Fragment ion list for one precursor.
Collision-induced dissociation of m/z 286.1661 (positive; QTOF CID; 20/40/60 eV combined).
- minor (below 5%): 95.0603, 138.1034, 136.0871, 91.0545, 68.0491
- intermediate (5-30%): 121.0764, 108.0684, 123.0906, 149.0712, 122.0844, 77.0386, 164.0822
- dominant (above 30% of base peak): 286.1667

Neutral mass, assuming [M+H-CH3OH]+: 286.1661 + 31.0189 = 317.1850 Da.
With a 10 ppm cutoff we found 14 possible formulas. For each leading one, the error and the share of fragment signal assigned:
C16H23N5O2 -0.4 ppm, 88%
C13H24FN5O3 -4.0 ppm, 88%
C14H28N3O3P -5.6 ppm, 88%
C15H28ClN3O2 -6.2 ppm, 72%
Fragment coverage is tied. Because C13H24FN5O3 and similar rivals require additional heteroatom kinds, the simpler C16H23N5O2 is chosen (-0.4 ppm; RDBE 8).
Product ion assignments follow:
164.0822 C8H10N3O+, loss of C7H10N2
149.0712 C8H9N2O+, loss of C7H11N3
123.0906 C7H11N2+, loss of C8H9N3O
122.0844 C7H10N2+, loss of C8H10N3O
121.0764 C7H9N2+, loss of C8H11N3O
108.0684 C6H8N2+, loss of C9H12N3O
95.0603 C5H7N2+, loss of C10H13N3O
It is 3-ethyl-N-[1-(2-methoxyethyl)-3,5-dimethyl-1H-pyrazol-4-yl]-6-methylpyridazine-4-carboxamide, C16H23N5O2; SMILES string CCc1nnc(C)cc1C(=O)Nc1c(C)nn(CCOC)c1C.
